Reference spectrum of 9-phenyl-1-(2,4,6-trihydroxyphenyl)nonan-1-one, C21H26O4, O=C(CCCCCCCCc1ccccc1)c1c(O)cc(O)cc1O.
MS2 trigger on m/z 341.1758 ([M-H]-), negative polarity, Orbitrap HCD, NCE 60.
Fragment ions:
Product m/z	41.0031	57.0344	59.0137	63.0239	65.0031	81.0344	83.0137	107.0138	122.0373	125.0243	151.0036	162.0322	215.1434	233.1537	255.1744	257.1535	297.1843
I(rel)	14	12	7	2	12	100	11	6	10	12	6	2	3	3	12	29	16
annotation	C2HO-	C3H5O-	-	C5H3-	-	C5H5O-	-	C6H3O2-	C7H6O2-	C6H5O3-	C7H3O4-	C9H6O3-	C15H19O-	C15H21O2-	-	-	-
